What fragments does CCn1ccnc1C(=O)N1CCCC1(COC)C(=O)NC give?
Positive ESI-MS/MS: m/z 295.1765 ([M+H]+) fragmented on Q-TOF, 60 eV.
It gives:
67.0426 (3)
68.0139 (10)
78.0346 (3)
80.0505 (6)
82.0658 (24)
85.0658 (3)
95.0247 (87)
95.0611 (10)
97.0766 (3)
98.0607 (8)
107.0612 (2)
109.0766 (3)
114.0920 (15)
123.0560 (100)
141.0666 (3)
148.0892 (3)
176.0825 (18)
204.1137 (5)
CCS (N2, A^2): 163.2
